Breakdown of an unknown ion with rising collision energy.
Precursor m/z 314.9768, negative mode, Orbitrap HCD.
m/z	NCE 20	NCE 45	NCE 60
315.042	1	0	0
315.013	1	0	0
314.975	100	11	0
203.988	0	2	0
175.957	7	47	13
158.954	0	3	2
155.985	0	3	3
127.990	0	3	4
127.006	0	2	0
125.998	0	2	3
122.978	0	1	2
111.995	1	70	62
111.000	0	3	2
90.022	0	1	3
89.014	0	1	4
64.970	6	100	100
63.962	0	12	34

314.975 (C12H9Cl2N2O2S-) dominates at low energy and 64.970 (HO2S-) at high energy.
{"adduct": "[M-H]-", "fragments": "175.957 C5H3ClNO2S-, 111.995 C5H3ClN-, 64.970 HO2S-, 63.962 O2S-", "formula": "C12H10Cl2N2O2S", "smiles": "O=S(=O)(NCc1ccc(Cl)cc1)c1ccc(Cl)nc1", "name": "6-chloro-N-(4-chlorobenzyl)-3-pyridinesulfonamide"}
